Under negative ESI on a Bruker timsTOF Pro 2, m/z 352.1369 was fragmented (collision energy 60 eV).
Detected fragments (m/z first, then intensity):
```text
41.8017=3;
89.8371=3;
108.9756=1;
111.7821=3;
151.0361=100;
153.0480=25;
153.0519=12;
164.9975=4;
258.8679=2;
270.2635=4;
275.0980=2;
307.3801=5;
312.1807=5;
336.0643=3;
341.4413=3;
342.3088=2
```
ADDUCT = [M-H]-
FORMULA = C18H21F2NO4
SMILES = O=C(O)CCN(C(=O)C1CC1c1ccc(F)c(F)c1)C1CCOCC1
